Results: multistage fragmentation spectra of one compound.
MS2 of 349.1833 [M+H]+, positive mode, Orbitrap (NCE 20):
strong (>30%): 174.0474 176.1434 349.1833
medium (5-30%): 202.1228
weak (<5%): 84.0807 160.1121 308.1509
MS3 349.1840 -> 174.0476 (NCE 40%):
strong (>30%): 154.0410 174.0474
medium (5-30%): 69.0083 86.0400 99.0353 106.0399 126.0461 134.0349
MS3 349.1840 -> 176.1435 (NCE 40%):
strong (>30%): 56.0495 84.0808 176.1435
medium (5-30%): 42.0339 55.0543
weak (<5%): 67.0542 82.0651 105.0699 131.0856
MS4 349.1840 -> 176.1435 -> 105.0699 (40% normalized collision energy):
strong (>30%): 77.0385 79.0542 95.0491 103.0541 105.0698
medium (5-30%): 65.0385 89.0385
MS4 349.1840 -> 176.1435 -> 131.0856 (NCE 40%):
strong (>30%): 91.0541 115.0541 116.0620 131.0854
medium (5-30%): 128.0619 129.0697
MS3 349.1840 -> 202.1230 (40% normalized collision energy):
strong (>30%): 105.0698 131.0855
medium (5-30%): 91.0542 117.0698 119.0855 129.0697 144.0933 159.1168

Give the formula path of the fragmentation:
C18H23F2N4O+ -(C12H17N)-> C6H6F2N3O+
C18H23F2N4O+ -(C6H5F2N3O)-> C12H18N+ -(C4H9N)-> C8H9+
C18H23F2N4O+ -(C6H5F2N3O)-> C12H18N+ -(C2H7N)-> C10H11+
C18H23F2N4O+ -(C5H7F2N3)-> C13H16NO+
Question: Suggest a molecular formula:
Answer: C18H22F2N4O
Question: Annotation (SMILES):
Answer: Cc1ccccc1C1CCN(C(=O)Nc2ccn(CC(F)F)n2)CC1
